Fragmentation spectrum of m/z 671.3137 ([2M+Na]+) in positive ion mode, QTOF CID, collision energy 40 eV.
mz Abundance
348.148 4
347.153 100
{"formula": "C15H24N4O2S"}
